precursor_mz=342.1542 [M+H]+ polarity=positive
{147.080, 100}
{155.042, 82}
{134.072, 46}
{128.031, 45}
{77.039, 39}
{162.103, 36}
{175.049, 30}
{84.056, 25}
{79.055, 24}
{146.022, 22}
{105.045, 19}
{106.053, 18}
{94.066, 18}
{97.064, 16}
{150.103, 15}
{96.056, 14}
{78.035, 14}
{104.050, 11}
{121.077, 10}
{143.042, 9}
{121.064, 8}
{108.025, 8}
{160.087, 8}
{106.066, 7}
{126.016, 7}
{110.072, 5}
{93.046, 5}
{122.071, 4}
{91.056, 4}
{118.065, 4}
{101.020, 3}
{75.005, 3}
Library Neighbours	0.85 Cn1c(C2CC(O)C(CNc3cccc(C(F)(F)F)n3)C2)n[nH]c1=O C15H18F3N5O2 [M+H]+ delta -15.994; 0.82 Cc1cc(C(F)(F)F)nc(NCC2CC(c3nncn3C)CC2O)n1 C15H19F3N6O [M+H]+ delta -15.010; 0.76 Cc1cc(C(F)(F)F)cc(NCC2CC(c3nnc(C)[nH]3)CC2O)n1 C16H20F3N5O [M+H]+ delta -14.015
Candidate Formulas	C14H25F2NO4S (-0.9 ppm), C10H24N5O6P (+1.5 ppm), C15H18F3N5O (+1.7 ppm), C13H24FNO8 (-4.9 ppm), C16H27Cl2F2N (-5.7 ppm); 43 CHNOPSFCl formulas within 10 ppm
Formula	C15H18F3N5O
Fragments	175.049 C7H6F3N2+, 128.031 C6H4F2N+, 84.056 C3H6N3+
Smiles	n1nc(C)[nH]c1C1CC(O)C(CNc2cccc(C(F)(F)F)n2)C1
Instrument	Bruker timsTOF Pro 2
Collision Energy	60 eV
Ccs	177.2
